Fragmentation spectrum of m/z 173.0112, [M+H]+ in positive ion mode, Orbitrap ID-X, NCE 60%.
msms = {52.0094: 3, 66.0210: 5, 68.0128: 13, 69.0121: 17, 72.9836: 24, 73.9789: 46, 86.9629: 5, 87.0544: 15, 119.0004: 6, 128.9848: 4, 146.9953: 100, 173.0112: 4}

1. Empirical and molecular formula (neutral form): C6H5ClN2O2
2. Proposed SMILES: Clc1cc2c(nn1)OCCO2
